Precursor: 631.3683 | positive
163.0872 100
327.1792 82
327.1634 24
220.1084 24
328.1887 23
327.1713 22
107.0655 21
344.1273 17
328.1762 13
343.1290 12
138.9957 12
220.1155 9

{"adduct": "[2M+Na]+", "neutral_mass": "304.1899", "formula": "C16H24N4O2", "fragments": "327.1792 C16H24N4NaO2+, 220.1084 C11H14N3O2+, 163.0872 C9H11N2O+", "groups": "amide, lactam", "smiles": "CC(C)c1nccnc1NC(=O)C1CC(=O)N(C(C)(C)C)C1", "instrument": "Bruker timsTOF Pro 2", "collision_energy": "60 eV", "ccs": "252.5"}
